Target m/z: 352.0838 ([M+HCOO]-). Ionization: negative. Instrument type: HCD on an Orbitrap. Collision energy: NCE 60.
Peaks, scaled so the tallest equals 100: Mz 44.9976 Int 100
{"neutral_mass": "307.0856", "precursor_ion": "C12H11F5N5O2-", "formula": "C11H10F5N5", "rdbe": "7", "smiles": "FC1(F)CCN(c2ccc3nnc(C(F)(F)F)n3n2)CC1"}
